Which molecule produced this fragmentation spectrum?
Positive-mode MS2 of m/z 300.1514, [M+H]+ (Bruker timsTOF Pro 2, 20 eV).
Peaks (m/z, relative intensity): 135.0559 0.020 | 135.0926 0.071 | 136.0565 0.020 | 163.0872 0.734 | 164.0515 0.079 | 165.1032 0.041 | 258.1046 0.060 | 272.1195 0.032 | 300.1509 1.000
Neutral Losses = C2H4 (ethylene) to 272.1195
Formula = C17H18FN3O
Smiles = Cn1cc(C(=O)N2CCc3cc(F)ccc32)c(C2CCC2)n1
